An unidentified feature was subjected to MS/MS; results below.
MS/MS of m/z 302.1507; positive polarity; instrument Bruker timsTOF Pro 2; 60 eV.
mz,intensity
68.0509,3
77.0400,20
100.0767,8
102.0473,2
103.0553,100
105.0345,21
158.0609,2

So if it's [M+H]+, the molecule itself is 302.1507 - 1.0073 = 301.1434 Da.
A 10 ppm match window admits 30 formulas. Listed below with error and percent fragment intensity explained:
C9H19N9OS +0.3 ppm, 100%
C13H20FN3O4 -1.2 ppm, 100%
C16H19N3O3 +2.6 ppm, 100%
C14H24NO4P -2.9 ppm, 99%
C9H16FN9O2 +7.7 ppm, 100%
Candidate C16H19N3O3 preferred (+2.6 ppm, RDBE 9); candidates such as C9H19N9OS achieve the same coverage only with more heteroatom kinds.
Explained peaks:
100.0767 C5H10NO+, loss of C11H10N2O2
77.0400 C6H5+, loss of C10H15N3O3; phenyl
For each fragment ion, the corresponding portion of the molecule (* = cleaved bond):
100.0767 *C1CC(OC)CN1*
77.0400 *c1ccccc1
Everything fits (2S,4S)-4-methoxy-1-[(5-phenyl-1,3-oxazol-2-yl)methyl]pyrrolidine-2-carboxamide, C16H19N3O3, SMILES NC(=O)C1CC(OC)CN1Cc1ncc(-c2ccccc2)o1.
